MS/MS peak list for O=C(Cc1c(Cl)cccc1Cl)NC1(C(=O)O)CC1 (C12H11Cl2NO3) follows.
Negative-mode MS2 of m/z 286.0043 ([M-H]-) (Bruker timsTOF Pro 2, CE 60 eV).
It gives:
{92.050 (0.05) / 100.040 (1.00) / 166.004 (0.05) / 184.955 (0.04)}
Ion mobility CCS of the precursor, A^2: 165.3
